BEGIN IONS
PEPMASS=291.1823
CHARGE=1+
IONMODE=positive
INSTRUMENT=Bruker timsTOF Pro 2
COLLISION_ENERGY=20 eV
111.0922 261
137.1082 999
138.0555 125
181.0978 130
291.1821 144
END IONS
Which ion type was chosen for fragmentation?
[M+H]+
Which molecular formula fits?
C15H22N4O2
2D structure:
Cc1nn(C)c(C)c1C(C)NC(=O)c1ncoc1C(C)C
